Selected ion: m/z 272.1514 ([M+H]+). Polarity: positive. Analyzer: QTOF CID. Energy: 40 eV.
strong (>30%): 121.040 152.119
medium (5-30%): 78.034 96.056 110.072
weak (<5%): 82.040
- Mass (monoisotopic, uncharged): 271.1433
- Assign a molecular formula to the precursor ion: C14H18N5O+
- Formula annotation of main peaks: 152.119 C8H14N3+, 121.040 C6H5N2O+, 110.072 C5H8N3+, 96.056 C4H6N3+, 78.034 C5H4N+
- Formula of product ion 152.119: C8H14N3+
- What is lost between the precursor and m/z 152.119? C6H4N2O
- What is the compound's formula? C14H17N5O
- What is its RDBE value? 9
- Identify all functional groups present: amide; pyridine
- SMILES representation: CC1(C)CCc2nnc(C(=O)Nc3ccccn3)n2C1
